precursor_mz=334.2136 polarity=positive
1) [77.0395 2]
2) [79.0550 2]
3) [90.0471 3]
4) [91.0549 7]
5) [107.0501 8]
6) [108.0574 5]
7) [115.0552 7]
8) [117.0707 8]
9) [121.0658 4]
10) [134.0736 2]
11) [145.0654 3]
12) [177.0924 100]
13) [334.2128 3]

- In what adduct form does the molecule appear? [M+H]+
- Chemical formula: C18H27N3O3
- Compound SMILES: COc1ccc(CN2CCN(C(=O)N(C)C)CC2)cc1OC1CC1
- Instrument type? Bruker timsTOF Pro 2
- CE: stepped 20/40/60 eV
- CCS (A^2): 184.0
